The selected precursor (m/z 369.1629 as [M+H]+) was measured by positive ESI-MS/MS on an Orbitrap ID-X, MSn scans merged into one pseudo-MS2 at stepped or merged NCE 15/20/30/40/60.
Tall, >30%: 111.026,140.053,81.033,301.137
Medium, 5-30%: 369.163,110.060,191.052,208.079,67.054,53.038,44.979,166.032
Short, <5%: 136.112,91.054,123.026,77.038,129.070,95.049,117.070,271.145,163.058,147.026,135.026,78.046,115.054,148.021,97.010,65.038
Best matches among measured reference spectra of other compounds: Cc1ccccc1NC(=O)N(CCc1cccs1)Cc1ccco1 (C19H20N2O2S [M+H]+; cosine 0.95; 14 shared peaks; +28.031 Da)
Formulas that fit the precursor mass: C21H24N2O2S (-0.6 ppm), C15H23F3N2O5 (-0.8 ppm), C19H26FO4P (+0.9 ppm), C15H27Cl2FN4O (+2.8 ppm); 38 CHNOPSFCl formulas within 5 ppm
Neutral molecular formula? C21H24N2O2S
Which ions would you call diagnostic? 91.054 = benzyl/tropylium
What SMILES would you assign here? N(CCc1cccs1)(Cc1ccco1)C(=O)NCCCc1ccccc1
